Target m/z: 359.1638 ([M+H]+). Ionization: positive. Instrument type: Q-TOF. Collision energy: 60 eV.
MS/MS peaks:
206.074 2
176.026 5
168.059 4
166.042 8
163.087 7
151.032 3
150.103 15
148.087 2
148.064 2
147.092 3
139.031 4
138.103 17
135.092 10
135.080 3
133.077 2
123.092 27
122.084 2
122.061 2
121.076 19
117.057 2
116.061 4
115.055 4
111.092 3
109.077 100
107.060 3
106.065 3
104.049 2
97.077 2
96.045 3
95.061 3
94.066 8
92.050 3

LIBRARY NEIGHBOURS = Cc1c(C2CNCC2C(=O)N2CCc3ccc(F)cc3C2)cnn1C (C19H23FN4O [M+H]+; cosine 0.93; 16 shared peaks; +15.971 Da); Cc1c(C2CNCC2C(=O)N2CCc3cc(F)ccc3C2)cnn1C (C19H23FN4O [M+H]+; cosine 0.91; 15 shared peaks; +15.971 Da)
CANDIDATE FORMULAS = C16H32ClFOS2 (-0.5 ppm), C24H22O3 (-1.0 ppm), C19H23ClN4O (+1.4 ppm), C19H31ClS2 (+2.7 ppm), C17H27O6P (+5.6 ppm); 74 CHNOPSFCl formulas within 10 ppm
FORMULA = C19H23ClN4O
SMILES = Cc1c(C2CNCC2C(=O)N2CCc3cc(Cl)ccc3C2)cnn1C
